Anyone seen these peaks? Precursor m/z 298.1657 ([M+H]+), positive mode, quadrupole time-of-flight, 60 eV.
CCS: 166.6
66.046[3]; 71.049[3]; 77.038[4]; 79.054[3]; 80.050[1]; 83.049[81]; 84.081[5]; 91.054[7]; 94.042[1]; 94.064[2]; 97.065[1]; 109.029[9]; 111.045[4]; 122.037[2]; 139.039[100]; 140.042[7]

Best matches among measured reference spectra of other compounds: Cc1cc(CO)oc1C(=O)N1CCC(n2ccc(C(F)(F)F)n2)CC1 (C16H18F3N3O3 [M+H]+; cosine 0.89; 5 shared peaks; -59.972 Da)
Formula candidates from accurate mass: C16H19N5O (-1.8 ppm), C15H23NO5 (+2.7 ppm), C10H24ClN5O3 (+5.6 ppm), C15H24ClN3O (-8.0 ppm); 18 CHNOPSFCl formulas within 10 ppm
Suggest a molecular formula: C15H23NO5
Which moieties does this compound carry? amide, alcohol, methoxy, morpholine, furan
Structure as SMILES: COCC1CN(C(=O)c2oc(CO)cc2C)CC(C)(C)O1
